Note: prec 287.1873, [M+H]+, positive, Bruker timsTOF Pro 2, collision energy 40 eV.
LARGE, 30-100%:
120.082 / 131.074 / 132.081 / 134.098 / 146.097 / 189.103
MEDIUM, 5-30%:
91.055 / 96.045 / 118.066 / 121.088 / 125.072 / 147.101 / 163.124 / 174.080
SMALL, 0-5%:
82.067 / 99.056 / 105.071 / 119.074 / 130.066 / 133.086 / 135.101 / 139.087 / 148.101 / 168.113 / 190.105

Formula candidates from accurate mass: C13H23FN4O2 (-1.7 ppm), C16H22N4O (+2.3 ppm), C15H27ClN2O (-4.1 ppm); 11 CHNOPSFCl formulas within 10 ppm. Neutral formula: C16H22N4O. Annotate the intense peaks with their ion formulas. 189.103 C11H13N2O+; 174.080 C10H10N2O+; 163.124 C10H15N2+; 146.097 C10H12N+; 134.098 C9H12N+; 132.081 C9H10N+; 131.074 C9H9N+; 120.082 C8H10N+. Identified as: N-[(1R,5S,6R)-3-azabicyclo[3.1.0]hexan-6-yl]-1-methyl-2,3,4,5-tetrahydro-1H-1,4-benzodiazepine-4-carboxamide. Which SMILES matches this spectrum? CN1CCN(C(=O)NC2C3CNCC32)Cc2ccccc21.
